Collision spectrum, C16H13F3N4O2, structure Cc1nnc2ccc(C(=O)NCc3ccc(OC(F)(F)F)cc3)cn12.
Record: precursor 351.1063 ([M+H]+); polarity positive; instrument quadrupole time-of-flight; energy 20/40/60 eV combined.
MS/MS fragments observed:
351.107 999
175.037 243
162.067 177
134.072 124
109.045 68
93.045 63
133.064 60
132.056 49
267.074 44
190.048 37
216.027 28
189.077 24
121.040 24
250.047 21
159.066 20
Ion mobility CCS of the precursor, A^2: 187.5
